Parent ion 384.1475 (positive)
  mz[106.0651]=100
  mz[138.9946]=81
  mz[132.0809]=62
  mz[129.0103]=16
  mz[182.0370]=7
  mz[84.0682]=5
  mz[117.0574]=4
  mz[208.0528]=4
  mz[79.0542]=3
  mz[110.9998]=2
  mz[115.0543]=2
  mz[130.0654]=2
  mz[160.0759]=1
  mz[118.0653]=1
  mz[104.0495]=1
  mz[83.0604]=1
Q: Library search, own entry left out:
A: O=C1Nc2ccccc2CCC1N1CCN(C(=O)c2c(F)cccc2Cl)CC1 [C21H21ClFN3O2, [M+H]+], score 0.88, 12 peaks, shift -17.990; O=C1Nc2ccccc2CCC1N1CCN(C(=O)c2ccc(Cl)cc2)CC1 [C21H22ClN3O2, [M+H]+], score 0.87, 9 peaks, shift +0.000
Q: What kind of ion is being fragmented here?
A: [M+H]+
Q: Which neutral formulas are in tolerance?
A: C21H22ClN3O2 (+0.4 ppm), C19H26FNO2S2 (+3.5 ppm), C19H18F5N3 (-4.9 ppm); 51 CHNOPSFCl formulas within 5 ppm
Q: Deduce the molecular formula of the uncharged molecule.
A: C21H22ClN3O2
Q: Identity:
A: 3-[4-(3-chlorobenzoyl)piperazin-1-yl]-2,3,4,5-tetrahydro-1H-1-benzazepin-2-one
Q: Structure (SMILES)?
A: c1cccc2c1NC(=O)C(N1CCN(C(=O)c3cccc(Cl)c3)CC1)CC2
Q: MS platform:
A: Orbitrap ID-X
Q: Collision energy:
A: 60% (normalized)
